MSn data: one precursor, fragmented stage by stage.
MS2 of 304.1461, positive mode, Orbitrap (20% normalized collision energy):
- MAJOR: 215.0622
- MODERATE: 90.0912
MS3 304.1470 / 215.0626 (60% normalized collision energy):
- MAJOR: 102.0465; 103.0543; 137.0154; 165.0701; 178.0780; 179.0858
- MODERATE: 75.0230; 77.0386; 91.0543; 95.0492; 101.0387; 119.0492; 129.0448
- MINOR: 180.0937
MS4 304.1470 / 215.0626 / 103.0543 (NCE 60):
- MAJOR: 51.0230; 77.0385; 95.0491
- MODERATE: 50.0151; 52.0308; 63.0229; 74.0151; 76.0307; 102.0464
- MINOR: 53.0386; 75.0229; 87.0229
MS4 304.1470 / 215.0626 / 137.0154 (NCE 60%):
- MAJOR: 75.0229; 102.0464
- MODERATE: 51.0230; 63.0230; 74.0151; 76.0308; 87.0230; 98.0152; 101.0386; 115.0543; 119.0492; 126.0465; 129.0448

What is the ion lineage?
C18H23ClNO+, minus C4H11NO gives C14H12Cl+, minus C6H5Cl gives C8H7+
C18H23ClNO+, minus C4H11NO gives C14H12Cl+, minus C6H6 gives C8H6Cl+
Adduct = [M+H]+
Formula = C18H22ClNO
Name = Chlorphenoxamine
Smiles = CN(C)CCOC(C)(c1ccccc1)c1ccc(Cl)cc1
